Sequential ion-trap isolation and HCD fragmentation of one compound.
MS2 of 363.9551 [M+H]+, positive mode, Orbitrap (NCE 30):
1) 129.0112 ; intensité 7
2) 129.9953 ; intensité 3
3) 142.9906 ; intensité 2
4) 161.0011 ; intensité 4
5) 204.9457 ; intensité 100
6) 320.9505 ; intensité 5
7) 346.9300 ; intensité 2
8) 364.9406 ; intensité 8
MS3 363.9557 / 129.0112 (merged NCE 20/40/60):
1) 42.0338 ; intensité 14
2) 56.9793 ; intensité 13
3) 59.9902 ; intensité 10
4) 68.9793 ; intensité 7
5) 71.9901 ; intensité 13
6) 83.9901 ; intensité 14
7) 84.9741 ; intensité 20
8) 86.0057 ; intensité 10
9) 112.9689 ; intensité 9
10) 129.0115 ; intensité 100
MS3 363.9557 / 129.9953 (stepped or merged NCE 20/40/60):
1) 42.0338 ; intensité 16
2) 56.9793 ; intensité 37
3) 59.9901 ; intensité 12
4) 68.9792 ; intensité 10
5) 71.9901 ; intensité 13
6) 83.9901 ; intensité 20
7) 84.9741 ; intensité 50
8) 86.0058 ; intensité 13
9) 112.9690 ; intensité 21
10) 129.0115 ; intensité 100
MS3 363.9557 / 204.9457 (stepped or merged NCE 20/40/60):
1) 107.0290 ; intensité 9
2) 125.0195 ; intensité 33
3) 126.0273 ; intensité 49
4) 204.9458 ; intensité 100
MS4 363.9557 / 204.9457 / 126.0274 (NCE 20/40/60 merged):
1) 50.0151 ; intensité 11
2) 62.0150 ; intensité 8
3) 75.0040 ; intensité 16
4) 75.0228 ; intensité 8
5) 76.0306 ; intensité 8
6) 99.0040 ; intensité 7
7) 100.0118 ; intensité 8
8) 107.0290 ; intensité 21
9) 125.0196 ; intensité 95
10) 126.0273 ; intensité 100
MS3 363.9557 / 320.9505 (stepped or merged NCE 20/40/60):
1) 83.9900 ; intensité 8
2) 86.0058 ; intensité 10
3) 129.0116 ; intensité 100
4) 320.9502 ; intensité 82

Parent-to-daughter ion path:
C11H9BrF2N3O2S+, minus C7H4BrF2NO gives C4H5N2OS+
C11H9BrF2N3O2S+, minus C4H5N3O2S gives C7H4BrF2+, minus Br gives C7H4F2+
C11H9BrF2N3O2S+, minus CHNO gives C10H8BrF2N2OS+
Which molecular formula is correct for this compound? C11H8BrF2N3O2S. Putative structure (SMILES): NC(=O)c1c(OCc2c(F)cc(Br)cc2F)nsc1N. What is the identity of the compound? 5-Amino-3-((4-bromo-2,6-difluorobenzyl)oxy)isothiazole-4-carboxamide.
